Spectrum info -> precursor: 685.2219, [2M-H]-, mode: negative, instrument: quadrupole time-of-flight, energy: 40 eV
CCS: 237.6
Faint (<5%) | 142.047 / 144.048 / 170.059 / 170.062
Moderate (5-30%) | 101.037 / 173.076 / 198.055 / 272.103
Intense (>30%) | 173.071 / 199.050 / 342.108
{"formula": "C15H16F3N3O3", "groups": "alcohol, urea, benzene ring, pyridine, trifluoromethyl", "smiles": "CN(CC(O)C(F)(F)F)C(=O)NCc1cc(=O)[nH]c2ccccc12", "name": "3-methyl-1-[(2-oxo-1,2-dihydroquinolin-4-yl)methyl]-3-(3,3,3-trifluoro-2-hydroxypropyl)urea"}
